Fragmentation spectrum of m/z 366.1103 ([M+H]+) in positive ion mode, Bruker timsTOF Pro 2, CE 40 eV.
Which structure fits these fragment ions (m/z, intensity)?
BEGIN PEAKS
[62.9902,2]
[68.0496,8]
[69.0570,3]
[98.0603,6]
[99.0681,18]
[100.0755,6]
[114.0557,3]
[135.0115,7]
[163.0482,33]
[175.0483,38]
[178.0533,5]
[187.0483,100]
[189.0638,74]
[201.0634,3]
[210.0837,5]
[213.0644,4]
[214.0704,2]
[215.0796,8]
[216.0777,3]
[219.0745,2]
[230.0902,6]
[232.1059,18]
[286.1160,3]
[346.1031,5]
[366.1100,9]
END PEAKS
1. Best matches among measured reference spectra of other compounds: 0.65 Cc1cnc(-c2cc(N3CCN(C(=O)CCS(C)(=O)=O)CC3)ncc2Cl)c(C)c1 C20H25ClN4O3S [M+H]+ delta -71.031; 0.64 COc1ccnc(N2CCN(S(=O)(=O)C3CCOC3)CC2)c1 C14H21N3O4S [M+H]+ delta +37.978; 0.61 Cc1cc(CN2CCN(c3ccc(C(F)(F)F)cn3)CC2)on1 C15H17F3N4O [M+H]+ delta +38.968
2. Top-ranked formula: C14H18F3N3O3S
3. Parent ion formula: C14H19F3N3O3S+
4. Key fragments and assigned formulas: 232.1059 C10H13F3N3+; 215.0796 C10H10F3N2+; 189.0638 C8H8F3N2+; 187.0483 C8H6F3N2+; 175.0483 C7H6F3N2+; 163.0482 C6H6F3N2+; 99.0681 C5H9NO+; 68.0496 C4H6N+
5. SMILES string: C1CN(C(=O)C(C)S(C)(=O)=O)CCN1c1ccc(C(F)(F)F)cn1
